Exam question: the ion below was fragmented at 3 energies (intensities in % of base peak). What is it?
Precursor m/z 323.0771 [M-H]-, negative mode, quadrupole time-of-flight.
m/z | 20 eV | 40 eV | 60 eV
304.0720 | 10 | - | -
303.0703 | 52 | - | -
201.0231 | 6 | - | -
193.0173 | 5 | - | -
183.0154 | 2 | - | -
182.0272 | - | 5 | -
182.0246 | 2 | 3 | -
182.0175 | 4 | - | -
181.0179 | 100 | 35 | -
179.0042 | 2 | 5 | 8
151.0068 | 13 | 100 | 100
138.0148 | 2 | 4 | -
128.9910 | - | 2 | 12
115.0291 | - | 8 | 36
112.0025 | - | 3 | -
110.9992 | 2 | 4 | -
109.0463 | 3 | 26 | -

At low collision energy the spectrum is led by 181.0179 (C8H6ClN2O-); at high energy, 151.0068 (C7H4ClN2-) takes over.
FRAGMENTS: 303.0703 C16H13ClFN2O-; 181.0179 C8H6ClN2O-; 151.0068 C7H4ClN2-; 128.9910 C6H3ClF-; 109.0463 C7H6F-
FORMULA: C16H15ClF2N2O
SMILES: O=C(CNc1ccc(Cl)cc1F)NCCc1ccc(F)cc1
